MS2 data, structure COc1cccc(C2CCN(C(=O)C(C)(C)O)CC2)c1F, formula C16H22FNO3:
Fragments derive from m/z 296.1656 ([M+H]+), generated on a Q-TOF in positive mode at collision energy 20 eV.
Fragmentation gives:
strong (>30%): 208.114 [C12H15FNO+] 250.161 [C15H21FNO+] 278.156 [C16H21FNO2+] 296.166 [C16H23FNO3+]
weak (<5%): 210.130 [C12H17FNO+]
Collision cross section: 171.6
